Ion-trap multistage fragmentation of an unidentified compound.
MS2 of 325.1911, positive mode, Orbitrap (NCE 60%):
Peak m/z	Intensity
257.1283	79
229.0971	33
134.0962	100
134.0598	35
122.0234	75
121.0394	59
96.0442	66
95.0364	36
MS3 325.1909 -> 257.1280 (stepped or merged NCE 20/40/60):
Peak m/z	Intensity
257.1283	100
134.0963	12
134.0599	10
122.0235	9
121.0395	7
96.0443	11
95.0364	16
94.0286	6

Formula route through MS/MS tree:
C20H25N2O2+ -(C5H8)-> C15H17N2O2+
Determine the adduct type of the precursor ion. [M+H]+. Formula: C20H24N2O2. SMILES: CCN(C(=O)c1ccnc(OC2CCCC2)c1)c1ccccc1C.
